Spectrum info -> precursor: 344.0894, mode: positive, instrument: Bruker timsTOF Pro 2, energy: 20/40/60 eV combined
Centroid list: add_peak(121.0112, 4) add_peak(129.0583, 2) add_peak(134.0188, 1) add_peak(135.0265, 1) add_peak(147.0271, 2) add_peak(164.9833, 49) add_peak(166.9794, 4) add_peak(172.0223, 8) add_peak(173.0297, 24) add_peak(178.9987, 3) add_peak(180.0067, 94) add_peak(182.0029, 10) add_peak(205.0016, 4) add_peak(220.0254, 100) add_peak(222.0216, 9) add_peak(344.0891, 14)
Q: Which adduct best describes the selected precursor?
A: [M+H]+
Q: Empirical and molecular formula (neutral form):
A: C17H17N3OS2
Q: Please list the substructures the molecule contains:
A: thioether, benzene ring, thiazole, pyrimidine
Q: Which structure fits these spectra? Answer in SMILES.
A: n1c(C)cc(C)n(Cc2nc(-c3ccc(SC)cc3)cs2)c1=O
